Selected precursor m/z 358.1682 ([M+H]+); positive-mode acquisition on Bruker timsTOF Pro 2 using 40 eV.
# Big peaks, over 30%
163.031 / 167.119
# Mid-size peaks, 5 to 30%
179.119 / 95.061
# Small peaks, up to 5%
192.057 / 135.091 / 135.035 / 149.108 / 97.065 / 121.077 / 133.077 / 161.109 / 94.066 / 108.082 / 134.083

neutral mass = 357.1601
precursor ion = C18H21FN5O2+
fragments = 192.057 C9H7FN3O+, 163.031 C8H4FN2O+, 135.091 C8H11N2+, 135.035 C7H4FN2+, 95.061 C5H7N2+
formula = C18H20FN5O2
rdbe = 11
groups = amide; benzene ring; imidazole; pyrazole; aryl fluoride
smiles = C1(c2ccnn2C)OCCCC1CNC(=O)c1cc(F)cc2[nH]cnc12
name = 6-fluoro-N-{[(2R,3S)-2-(1-methyl-1H-pyrazol-5-yl)oxan-3-yl]methyl}-1H-1,3-benzodiazole-4-carboxamide
